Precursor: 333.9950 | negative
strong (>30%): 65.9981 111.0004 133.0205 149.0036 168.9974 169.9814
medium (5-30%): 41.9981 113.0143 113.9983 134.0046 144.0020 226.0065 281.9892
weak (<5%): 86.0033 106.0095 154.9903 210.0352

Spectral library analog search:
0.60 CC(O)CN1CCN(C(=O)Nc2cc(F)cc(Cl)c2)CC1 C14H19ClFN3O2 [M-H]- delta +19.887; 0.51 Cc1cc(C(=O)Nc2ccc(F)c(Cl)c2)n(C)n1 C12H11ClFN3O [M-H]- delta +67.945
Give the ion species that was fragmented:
[M-H]-
Q: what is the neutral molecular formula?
C15H8Cl2FN3O
Compound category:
Benzene and substituted derivatives / Phenylhydrazines
What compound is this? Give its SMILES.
c1(Cl)ccc(C(=O)C(C#N)=NNc2ccc(F)c(Cl)c2)cc1
Name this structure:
SC99
Which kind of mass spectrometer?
Orbitrap ID-X
Energy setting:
NCE 60%
